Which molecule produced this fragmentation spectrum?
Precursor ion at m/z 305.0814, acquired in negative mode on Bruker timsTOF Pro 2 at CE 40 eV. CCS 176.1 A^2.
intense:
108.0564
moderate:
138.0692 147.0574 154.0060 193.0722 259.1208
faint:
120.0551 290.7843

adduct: [M-H]-
neutral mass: 306.0884
precursor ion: C14H14ClN4O2-
fragments: 193.0722 C8H9N4O2-; 154.0060 C7H5ClNO-; 108.0564 C5H6N3-
formula: C14H15ClN4O2
rdbe: 9
name: 2-chloro-N-{[(2S,3S)-2-(1H-1,2,4-triazol-5-yl)oxolan-3-yl]methyl}benzamide
smiles: O=C(NCC1CCOC1c1ncn[nH]1)c1ccccc1Cl
